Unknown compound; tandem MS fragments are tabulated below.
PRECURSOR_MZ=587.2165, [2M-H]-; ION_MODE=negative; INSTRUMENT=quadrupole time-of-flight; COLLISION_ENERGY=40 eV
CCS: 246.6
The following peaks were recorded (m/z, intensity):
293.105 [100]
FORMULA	C16H14N4O2
SMILES	O=C(Nc1cccc(CO)c1)c1cccc(-c2ncn[nH]2)c1
NAME	N-[3-(hydroxymethyl)phenyl]-3-(1H-1,2,4-triazol-5-yl)benzamide
